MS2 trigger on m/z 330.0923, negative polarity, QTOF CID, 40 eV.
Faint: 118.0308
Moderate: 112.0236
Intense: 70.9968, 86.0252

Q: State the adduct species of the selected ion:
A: [M-H]-
Q: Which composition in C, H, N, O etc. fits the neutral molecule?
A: C16H17N3O3S
Q: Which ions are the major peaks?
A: 112.0236 C5H6NS-, 86.0252 C3H4NO2-
Q: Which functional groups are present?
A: amide; carbamate; benzene ring; thiazole
Q: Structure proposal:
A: Cc1nc(C)c(C(=O)Nc2ccc(CN3CCOC3=O)cc2)s1
Q: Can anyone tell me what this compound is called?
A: 2,4-dimethyl-N-{4-[(2-oxo-1,3-oxazolidin-3-yl)methyl]phenyl}-1,3-thiazole-5-carboxamide
